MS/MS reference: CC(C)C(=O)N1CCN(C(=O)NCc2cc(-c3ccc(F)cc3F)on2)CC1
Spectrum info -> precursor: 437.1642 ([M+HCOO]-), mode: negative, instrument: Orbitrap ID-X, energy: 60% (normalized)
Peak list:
180.0260=0.108
160.0198=0.241
138.0154=0.062
113.0202=0.050
65.9980=0.574
44.9977=1.000
